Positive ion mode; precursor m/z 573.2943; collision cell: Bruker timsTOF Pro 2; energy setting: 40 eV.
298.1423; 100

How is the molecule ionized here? [2M+Na]+
Predicted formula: C16H21NO3
Assign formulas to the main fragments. 298.1423 C16H21NNaO3+
